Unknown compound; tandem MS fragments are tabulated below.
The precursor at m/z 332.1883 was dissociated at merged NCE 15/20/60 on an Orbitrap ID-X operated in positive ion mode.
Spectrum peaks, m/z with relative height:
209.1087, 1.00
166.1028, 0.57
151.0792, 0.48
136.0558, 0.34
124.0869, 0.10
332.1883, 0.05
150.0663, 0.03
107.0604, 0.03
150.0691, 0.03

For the [M+H]+ case the neutral comes to 332.1883 - 1.0073 = 331.1810 Da.
Candidates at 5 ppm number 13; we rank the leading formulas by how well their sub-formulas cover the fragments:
C17H22FN5O +0.6 ppm, 99%
C14H23F2N5O2 -2.9 ppm, 99%
C15H27FN3O2P -4.4 ppm, 99%
C9H24ClF2N9 -0.3 ppm, 80%
C16H27ClFN3O -5.0 ppm, 46%
Both C17H22FN5O and C14H23F2N5O2 account for the product ions equally. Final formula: C17H22FN5O (+0.6 ppm, RDBE 9).
Top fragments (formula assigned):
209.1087 C11H14FN2O+, loss of C6H9N3
166.1028 C10H13FN+, loss of C7H10N4O
151.0792 C9H10FN+, loss of C8H13N4O
150.0663 C7H8N3O+, loss of C10H15FN2
136.0558 C8H7FN+, loss of C9H16N4O
124.0869 C6H10N3+, loss of C11H13FN2O
Fragment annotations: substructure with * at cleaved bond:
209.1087 *C(=O)NC(C)c1cc(F)ccc1N(C)C
166.1028 *C(C)c1cc(F)ccc1N(C)C
150.0663 *C(=O)NCc1ccnc(C)n1
136.0558 *c1cc(F)ccc1N(C)C
Compound: 1-{1-[2-(dimethylamino)-5-fluorophenyl]ethyl}-3-[(2-methylpyrimidin-4-yl)methyl]urea. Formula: C17H22FN5O. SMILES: N(C)(C)c1ccc(F)cc1C(C)NC(=O)NCc1ccnc(C)n1.
